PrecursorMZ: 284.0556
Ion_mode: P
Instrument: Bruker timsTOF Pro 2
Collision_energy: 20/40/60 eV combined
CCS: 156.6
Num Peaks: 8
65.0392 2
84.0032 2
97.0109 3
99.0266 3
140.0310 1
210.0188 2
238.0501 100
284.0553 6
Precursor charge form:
[M+H]+
Formulas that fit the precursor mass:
C7H11ClFN5O4 (-0.1 ppm), C7H10F5NO5 (+1.4 ppm), C13H11F2NO2S (+1.7 ppm), C16H13NS2 (-2.2 ppm), C8H12ClF2N5S (+4.7 ppm); 40 CHNOPSFCl formulas within 10 ppm
Q: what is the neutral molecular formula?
C13H11F2NO2S
Structure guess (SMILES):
CC(C)(C(=O)O)c1csc(-c2cc(F)ccc2F)n1
Record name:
2-[2-(2,5-difluorophenyl)-1,3-thiazol-4-yl]-2-methylpropanoic acid
